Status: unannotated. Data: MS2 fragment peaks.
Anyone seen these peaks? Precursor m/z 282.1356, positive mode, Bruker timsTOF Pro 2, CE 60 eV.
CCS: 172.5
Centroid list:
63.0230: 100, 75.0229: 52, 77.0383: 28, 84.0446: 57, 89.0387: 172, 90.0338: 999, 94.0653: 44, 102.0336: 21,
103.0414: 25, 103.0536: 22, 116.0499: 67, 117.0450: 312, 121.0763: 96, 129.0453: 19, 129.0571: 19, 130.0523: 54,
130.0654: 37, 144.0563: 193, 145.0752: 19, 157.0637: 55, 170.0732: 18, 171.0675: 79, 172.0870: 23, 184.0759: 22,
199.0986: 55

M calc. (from [M+H]+): 282.1356 - 1.0073 = 281.1283 Da
10 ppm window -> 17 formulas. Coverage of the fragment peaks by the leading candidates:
C12H16FN5O2 -1.7 ppm, 97%
C15H15N5O +2.4 ppm, 100%
C13H20N3O2P -3.5 ppm, 99%
C12H19N5OS -9.6 ppm, 94%
Result: C15H15N5O (+2.4 ppm, RDBE 11). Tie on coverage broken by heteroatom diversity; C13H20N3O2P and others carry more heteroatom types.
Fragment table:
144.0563 C8H6N3+, loss of C7H10N2O
121.0763 C7H9N2+, loss of C8H7N3O
117.0450 C7H5N2+, loss of C8H11N3O
90.0338 C6H4N+, loss of C9H12N4O
75.0229 C6H3+, loss of C9H13N5O
63.0230 C5H3+, loss of C10H13N5O
These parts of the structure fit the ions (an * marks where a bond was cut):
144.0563 *c1ccc(-n2cncn2)cc1
121.0763 *c1cc(C)nc(CC)n1
75.0229 *c1ccc(*)cc1
We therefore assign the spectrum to CCc1nc(C)cc(Oc2ccc(-n3cncn3)cc2)n1, a compound of formula C15H15N5O.
